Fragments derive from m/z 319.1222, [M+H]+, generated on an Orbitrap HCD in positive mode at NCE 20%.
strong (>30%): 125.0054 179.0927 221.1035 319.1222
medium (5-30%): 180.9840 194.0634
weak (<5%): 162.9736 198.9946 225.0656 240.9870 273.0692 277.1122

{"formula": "C15H18N4O2S", "groups": "amide, pyrrolidine, thiophene, pyrazole", "smiles": "CC(=O)Nc1cnn(C2CCN(C(=O)c3cc(C)cs3)C2)c1"}
